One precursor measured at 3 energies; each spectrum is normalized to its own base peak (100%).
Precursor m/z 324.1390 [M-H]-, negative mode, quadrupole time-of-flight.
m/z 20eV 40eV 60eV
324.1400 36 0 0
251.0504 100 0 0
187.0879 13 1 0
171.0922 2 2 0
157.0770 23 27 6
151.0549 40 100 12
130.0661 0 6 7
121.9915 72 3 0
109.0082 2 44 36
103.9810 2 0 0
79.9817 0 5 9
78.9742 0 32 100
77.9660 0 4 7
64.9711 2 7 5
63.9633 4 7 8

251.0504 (C11H11N2O3S-) rules the low-energy spectrum, and 78.9742 (HNO2S-) rules the high-energy one.
Chemical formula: C15H23N3O3S. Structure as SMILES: CC(C)N(C)S(=O)(=O)NC(CO)Cc1c[nH]c2ccccc12.
